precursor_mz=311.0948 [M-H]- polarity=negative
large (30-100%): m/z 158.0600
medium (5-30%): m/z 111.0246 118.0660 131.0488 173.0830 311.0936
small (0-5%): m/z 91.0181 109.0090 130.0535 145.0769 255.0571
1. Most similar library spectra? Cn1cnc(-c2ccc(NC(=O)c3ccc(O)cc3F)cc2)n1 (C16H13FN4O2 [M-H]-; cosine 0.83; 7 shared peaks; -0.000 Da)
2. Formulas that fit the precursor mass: C16H13FN4O2 (-0.6 ppm), C8H20N6O3S2 (-5.6 ppm), C16H22ClO2P (-8.1 ppm), C16H18F2O2S (+8.1 ppm); 50 CHNOPSFCl formulas within 10 ppm
3. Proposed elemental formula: C16H13FN4O2
4. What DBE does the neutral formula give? 12
5. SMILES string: Cn1cnc(-c2ccc(NC(=O)c3ccc(F)cc3O)cc2)n1
6. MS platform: Bruker timsTOF Pro 2
7. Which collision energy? 40 eV
8. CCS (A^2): 185.4
